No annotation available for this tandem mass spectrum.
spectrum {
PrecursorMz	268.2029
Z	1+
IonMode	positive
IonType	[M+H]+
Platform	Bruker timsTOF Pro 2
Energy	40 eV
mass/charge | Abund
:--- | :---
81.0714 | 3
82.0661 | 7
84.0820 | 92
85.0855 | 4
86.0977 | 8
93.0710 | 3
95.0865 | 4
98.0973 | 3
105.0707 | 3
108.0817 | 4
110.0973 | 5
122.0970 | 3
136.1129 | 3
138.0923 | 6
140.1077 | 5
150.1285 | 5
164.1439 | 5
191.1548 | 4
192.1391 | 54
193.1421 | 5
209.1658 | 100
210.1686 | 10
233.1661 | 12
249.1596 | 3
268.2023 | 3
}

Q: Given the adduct [M+H]+, what is the neutral mass? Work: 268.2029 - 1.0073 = 267.1956 Da.
Mass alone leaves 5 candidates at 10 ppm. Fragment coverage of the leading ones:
C11H26FN3O3 -0.7 ppm, 50%
C7H25N9S +1.0 ppm, 30%
C14H25N3O2 +3.5 ppm, 90%
C9H26ClN7 +6.7 ppm, 18%
C7H22FN9O +9.3 ppm, 84%
Annotation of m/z 140.1077 as C8H14NO+ requires C14H25N3O2; C7H22FN9O cannot supply it.
Formula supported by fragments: C14H25N3O2, +3.5 ppm, RDBE 4.
Fragment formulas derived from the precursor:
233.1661 C14H21N2O+, loss of H5NO
209.1658 C12H21N2O+, loss of C2H5NO
192.1391 C12H18NO+, loss of C2H8N2O
138.0923 C8H12NO+, loss of C6H14N2O
86.0977 C5H12N+, loss of C9H14N2O2
84.0820 C5H10N+, loss of C9H16N2O2; tetrahydropyridinium (piperidine type)
82.0661 C5H8N+, loss of C9H18N2O2
Pieces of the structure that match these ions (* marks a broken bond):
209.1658 *CC1CCN(C2CCCN(C)C2=O)CC1
138.0923 *C(=O)CCC1CCN(*)CC1
86.0977 *C1CCN(*)CC1
84.0820 *C1CCN(*)CC1
The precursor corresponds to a C14H25N3O2 species with structure CN1CCCC(N2CCC(CCC(N)=O)CC2)C1=O.
